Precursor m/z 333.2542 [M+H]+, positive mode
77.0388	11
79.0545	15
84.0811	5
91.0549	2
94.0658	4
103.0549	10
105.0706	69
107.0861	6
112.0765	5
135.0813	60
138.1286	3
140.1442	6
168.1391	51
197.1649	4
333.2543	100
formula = C20H32N2O2
fragments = 168.1391 C10H18NO+, 135.0813 C9H11O+, 105.0706 C8H9+
smiles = COc1ccc(C)cc1CN(C)C(=O)C1CCN(CC(C)C)CC1
instrument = Bruker timsTOF Pro 2
collision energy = 20/40/60 eV combined
ccs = 184.6
